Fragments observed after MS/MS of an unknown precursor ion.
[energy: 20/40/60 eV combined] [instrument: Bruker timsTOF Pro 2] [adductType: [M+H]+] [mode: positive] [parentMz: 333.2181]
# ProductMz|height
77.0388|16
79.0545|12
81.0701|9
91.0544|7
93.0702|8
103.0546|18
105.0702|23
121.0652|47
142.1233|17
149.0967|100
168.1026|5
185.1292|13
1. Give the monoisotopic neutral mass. 332.2100
2. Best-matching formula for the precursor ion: C19H29N2O3+
3. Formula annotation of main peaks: 149.0967 C10H13O+, 121.0652 C8H9O+, 105.0702 C8H9+
4. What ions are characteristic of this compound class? 91.0544 = benzyl/tropylium; 77.0388 = phenyl
5. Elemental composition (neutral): C19H28N2O3
6. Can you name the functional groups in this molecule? urea, benzene ring
7. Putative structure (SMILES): CCOc1ccccc1C(C)NC(=O)N1CCOCC2(CCC2)C1
